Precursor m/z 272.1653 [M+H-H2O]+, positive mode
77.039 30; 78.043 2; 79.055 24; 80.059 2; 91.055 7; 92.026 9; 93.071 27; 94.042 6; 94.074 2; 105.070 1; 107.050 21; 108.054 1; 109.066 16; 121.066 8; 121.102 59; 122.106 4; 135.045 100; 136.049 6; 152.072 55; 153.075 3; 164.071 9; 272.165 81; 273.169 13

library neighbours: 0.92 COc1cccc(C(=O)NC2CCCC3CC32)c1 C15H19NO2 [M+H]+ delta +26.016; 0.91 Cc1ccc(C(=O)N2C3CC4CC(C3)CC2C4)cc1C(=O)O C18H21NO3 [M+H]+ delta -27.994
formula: C17H23NO3
precursor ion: C17H22NO2+
smiles: COc1cccc(C(=O)NCCC2(O)CC3CCC2C3)c1
instrument: Bruker timsTOF Pro 2
collision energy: 20/40/60 eV combined
ccs: 164.5
